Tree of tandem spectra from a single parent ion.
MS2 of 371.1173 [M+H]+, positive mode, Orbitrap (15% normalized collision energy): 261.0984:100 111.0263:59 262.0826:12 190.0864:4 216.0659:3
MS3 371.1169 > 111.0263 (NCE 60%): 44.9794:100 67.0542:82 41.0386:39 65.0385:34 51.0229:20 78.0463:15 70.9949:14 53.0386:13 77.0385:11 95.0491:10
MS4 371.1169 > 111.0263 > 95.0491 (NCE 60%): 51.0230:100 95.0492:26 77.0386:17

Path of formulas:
C18H19N4O3S+ -(C12H12N4O3)-> C6H7S+
{"formula": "C18H18N4O3S", "smiles": "c1cscc1C(C)NC(=O)c1nnn(-c2ccc3c(c2)OCCO3)c1C"}
